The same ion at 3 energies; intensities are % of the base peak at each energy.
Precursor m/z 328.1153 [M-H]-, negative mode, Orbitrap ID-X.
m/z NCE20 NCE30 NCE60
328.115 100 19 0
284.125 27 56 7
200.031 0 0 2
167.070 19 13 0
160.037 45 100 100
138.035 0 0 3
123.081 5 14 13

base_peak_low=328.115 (C16H17F3NO3-); base_peak_high=160.037 (C7H5F3N-)
- Note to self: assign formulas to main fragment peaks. 284.125 C15H17F3NO-, 160.037 C7H5F3N-, 123.081 C8H11O-
- Give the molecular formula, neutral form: C16H18F3NO3
- Best-matching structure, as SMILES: O=C(O)CC1(CC(=O)Nc2ccc(C(F)(F)F)cc2)CCCC1
